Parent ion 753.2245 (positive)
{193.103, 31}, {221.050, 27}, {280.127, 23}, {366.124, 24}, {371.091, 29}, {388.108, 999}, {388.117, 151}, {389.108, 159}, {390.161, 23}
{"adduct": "[2M+Na]+", "neutral_mass": "365.1187", "formula": "C17H17F2N3O4", "rdbe": "10", "groups": "carboxylic acid; amide; alcohol; benzene ring; piperidine; pyrazole; aryl fluoride", "smiles": "Cn1cc(C(=O)N2CCC(O)(C(=O)O)CC2)c(-c2ccc(F)cc2F)n1", "name": "1-[3-(2,4-difluorophenyl)-1-methyl-1H-pyrazole-4-carbonyl]-4-hydroxypiperidine-4-carboxylic acid", "instrument": "Bruker timsTOF Pro 2", "collision_energy": "stepped 20/40/60 eV", "ccs": "265.4"}
